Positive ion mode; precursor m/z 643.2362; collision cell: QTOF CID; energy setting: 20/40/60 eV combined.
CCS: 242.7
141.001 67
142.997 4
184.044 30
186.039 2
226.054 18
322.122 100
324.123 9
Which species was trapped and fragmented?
[2M+H]+
Deduce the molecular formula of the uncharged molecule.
C15H19N3O3S
Peak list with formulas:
322.122 C15H20N3O3S+; 226.054 C10H12NO3S+; 184.044 C8H10NO2S+; 141.001 C6H5O2S+
rdbe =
8
Write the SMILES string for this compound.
COc1ccsc1C(=O)N1CCOCC1c1c(C)n[nH]c1C
Which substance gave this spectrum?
3-(3,5-dimethyl-1H-pyrazol-4-yl)-4-(3-methoxythiophene-2-carbonyl)morpholine
